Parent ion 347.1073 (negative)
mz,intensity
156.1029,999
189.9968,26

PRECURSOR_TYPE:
[M-H]-
Which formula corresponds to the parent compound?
C17H20N2O4S
Which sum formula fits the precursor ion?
C17H19N2O4S-
Main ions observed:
156.1029 C8H14NO2-
Structure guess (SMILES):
O=C(O)CCC1CCCN(C(=O)Cc2coc(-c3cccs3)n2)C1
Instrument:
Bruker timsTOF Pro 2
Which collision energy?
40 eV
Collision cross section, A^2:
194.6
